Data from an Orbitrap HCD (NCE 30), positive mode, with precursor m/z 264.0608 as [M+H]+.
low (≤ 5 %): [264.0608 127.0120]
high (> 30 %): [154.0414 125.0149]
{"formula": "C14H14ClNS", "precursor_ion": "C14H15ClNS+", "fragments": "154.0414 C8H9ClN+; 125.0149 C7H6Cl+", "class": "Organoheterocyclic compounds > Thienopyridines", "smiles": "c1(CN2CCc3sccc3C2)ccccc1Cl", "name": "ticlopidine"}
